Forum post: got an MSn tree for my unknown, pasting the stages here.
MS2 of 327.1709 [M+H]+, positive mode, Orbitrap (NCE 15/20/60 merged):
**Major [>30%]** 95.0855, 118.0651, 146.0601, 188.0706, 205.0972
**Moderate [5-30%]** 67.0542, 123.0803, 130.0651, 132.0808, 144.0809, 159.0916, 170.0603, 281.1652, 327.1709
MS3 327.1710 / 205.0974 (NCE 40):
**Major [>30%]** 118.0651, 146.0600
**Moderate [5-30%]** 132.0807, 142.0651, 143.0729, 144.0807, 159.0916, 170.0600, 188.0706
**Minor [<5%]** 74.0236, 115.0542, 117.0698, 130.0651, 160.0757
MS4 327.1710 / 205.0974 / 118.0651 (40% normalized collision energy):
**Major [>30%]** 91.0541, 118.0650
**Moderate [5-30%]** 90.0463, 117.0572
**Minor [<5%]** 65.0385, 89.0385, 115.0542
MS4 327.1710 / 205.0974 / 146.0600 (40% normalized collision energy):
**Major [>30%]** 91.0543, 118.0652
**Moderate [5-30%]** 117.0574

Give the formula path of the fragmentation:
C19H23N2O3+, minus C8H10O gives C11H13N2O2+, minus C3H5NO2 gives C8H8N+
C19H23N2O3+, minus C8H10O gives C11H13N2O2+, minus C2H5NO gives C9H8NO+
Top-ranked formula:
C19H22N2O3
Proposed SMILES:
O=C(CC1=CCCCC1)NC(Cc1c[nH]c2ccccc12)C(=O)O
